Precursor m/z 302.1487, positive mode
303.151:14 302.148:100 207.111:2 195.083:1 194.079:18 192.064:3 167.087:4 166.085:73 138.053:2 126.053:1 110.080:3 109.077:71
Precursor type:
[M+H]+
Formulas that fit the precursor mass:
C10H20N7O2P (-0.6 ppm), C13H23ClF3NO (-2.0 ppm), C9H24FN5OS2 (+2.6 ppm), C14H21F2N3S (-3.3 ppm), C14H18F3N3O (+4.1 ppm); 30 CHNOPSFCl formulas within 10 ppm
Assigned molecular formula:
C14H18F3N3O
What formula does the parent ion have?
C14H19F3N3O+
Key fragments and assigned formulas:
194.079 C8H11F3NO+, 166.085 C7H11F3N+
Identify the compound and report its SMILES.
CN(C(=O)C1CCCN(CC(F)(F)F)C1)c1cccnc1
Instrument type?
Bruker timsTOF Pro 2
CE:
20 eV
